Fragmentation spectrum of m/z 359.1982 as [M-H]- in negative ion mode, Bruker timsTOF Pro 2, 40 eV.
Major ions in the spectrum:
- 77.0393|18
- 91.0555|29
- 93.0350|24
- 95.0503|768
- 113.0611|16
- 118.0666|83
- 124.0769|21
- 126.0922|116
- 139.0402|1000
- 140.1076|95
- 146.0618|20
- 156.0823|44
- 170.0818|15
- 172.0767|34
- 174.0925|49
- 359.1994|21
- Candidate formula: C20H28N2O4
- Structure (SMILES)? CN(CC1(O)CCN(Cc2ccccc2)C1)C(=O)CC1(CC(=O)O)CC1
